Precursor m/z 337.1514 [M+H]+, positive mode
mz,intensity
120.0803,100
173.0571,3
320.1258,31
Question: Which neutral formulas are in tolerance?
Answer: C16H24N4S2 (-0.3 ppm), C10H23F3N4O3S (-0.5 ppm), C15H20N4O5 (+2.2 ppm), C18H19F3N2O (-2.5 ppm), C12H24ClF3N2O3 (+4.1 ppm); 24 CHNOPSFCl formulas within 5 ppm
Question: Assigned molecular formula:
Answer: C18H19F3N2O
Question: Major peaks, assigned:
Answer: 320.1258 C18H17F3NO+, 173.0571 C9H8F3+, 120.0803 C8H10N+
Question: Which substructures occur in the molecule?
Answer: amide; primary amine; benzene ring; trifluoromethyl
Question: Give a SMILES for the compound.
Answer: NC(CNC(=O)CC(c1ccccc1)C(F)(F)F)c1ccccc1
Question: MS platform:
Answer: Orbitrap ID-X
Question: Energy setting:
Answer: NCE 20
